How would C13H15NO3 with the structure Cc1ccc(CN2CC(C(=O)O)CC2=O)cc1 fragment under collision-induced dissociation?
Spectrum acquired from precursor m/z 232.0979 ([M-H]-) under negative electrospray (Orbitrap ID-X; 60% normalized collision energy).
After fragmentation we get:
INTENSE [>30%]: 41.9981 [CNO-] 44.9978 [CHO2-] 55.0185 [C3H3O-] 81.0217 [C4H3NO-] 116.0504 [C8H6N-].
